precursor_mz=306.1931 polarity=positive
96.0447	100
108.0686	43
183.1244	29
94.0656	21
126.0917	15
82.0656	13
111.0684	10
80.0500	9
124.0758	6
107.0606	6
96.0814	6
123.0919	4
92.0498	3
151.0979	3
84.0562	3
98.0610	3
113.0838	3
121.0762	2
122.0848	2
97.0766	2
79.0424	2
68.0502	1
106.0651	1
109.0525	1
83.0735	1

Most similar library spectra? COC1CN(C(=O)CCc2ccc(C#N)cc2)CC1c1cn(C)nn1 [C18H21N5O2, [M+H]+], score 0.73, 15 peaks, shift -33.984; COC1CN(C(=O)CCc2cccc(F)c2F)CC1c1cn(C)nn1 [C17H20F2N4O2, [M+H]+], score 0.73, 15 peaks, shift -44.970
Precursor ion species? [M+H]+
Formula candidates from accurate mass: C12H24FN5O3 (-1.6 ppm), C15H23N5O2 (+2.1 ppm), C10H24ClN9 (+4.9 ppm); 10 CHNOPSFCl formulas within 10 ppm
Formula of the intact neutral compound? C15H23N5O2
Report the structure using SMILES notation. CCc1noc(C)c1CN1CC(OC)C(c2cn(C)nn2)C1
Which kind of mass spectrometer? Bruker timsTOF Pro 2
Which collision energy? 40 eV
Collision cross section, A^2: 173.2
